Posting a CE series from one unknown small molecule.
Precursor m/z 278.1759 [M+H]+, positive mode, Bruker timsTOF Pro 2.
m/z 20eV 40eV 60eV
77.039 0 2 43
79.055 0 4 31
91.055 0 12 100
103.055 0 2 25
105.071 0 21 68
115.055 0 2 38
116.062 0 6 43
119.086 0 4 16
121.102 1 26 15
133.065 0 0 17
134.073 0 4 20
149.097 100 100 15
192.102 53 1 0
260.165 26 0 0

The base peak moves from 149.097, C10H13O+, at the lowest energy to 91.055, C7H7+, at the highest.
fragments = 260.165 C16H22NO2+, 192.102 C11H14NO2+, 149.097 C10H13O+, 134.073 C9H10O+, 133.065 C9H9O+, 121.102 C9H13+, 119.086 C9H11+, 116.062 C9H8+
formula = C16H23NO3
smiles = C1(O)(C(=O)NCCc2cc(C)c(O)c(C)c2)CCCC1
